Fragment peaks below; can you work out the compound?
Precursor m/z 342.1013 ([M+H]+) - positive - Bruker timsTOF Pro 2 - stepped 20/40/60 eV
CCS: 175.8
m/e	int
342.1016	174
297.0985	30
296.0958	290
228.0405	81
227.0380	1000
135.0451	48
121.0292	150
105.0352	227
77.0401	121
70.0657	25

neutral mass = 341.0933
precursor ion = C15H20NO6S+
fragments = 296.0958 C14H18NO4S+; 227.0380 C10H11O4S+; 77.0401 C6H5+
formula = C15H19NO6S
smiles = COCCS(=O)(=O)c1ccc(C(=O)N2CCCC2C(=O)O)cc1
name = 1-[4-(2-methoxyethanesulfonyl)benzoyl]pyrrolidine-2-carboxylic acid
